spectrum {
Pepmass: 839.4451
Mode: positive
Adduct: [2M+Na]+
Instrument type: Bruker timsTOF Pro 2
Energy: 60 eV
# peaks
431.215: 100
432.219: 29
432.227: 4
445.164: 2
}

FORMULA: C22H28N6O2
